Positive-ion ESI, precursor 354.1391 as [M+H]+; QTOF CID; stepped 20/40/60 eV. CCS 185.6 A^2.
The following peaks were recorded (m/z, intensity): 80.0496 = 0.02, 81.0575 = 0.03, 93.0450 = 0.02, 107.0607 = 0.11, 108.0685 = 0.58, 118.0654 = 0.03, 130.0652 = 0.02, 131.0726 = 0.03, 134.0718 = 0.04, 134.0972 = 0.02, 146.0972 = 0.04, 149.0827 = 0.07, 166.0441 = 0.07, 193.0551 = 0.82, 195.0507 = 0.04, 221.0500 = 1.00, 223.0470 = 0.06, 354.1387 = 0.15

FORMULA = C18H19N5OS
GROUPS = amide; thioether; benzene ring; pyrimidine
SMILES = Cc1cc(C)n2c(SCC(=O)N3c4ccccc4CC3C)nnc2n1
